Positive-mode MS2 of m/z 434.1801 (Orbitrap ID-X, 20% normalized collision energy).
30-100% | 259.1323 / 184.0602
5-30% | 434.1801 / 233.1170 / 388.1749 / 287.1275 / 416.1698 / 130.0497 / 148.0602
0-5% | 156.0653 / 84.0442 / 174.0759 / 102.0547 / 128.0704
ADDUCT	[M+H]+
PRECURSOR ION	C22H28NO8+
FORMULA	C22H27NO8
RDBE	10
CLASS	Organic acids and derivatives > Carboxylic acids and derivatives
NAME	EiM07-16994
SMILES	CCCCc1cc(=O)oc2c(C)c(OC(C)C(=O)NC(CCC(=O)O)C(=O)O)ccc12
